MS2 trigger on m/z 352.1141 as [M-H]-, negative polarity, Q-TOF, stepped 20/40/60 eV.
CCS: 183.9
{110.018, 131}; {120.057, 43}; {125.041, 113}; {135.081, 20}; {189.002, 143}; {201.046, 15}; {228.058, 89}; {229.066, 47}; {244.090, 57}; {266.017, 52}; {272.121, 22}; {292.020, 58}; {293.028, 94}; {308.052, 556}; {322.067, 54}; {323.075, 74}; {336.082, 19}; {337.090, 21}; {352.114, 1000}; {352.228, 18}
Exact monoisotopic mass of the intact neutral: 353.1209
Which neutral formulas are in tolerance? C17H24NO3PS (-0.2 ppm), C12H23ClF3NO5 (-0.9 ppm), C16H20FN3O3S (+1.2 ppm), C13H24ClF4NOS (+3.0 ppm), C13H24NO8P (-7.3 ppm); 83 CHNOPSFCl formulas within 10 ppm
Candidate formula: C16H20FN3O3S
Label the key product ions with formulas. 308.052 C13H11FN3O3S-; 189.002 C7H6FO3S-; 125.041 C7H6FO-
Determine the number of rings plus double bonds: 8
Give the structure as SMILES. O=S(=O)(Nc1ccc(N(CC)CC)nc1)c1ccc(F)c(OC)c1
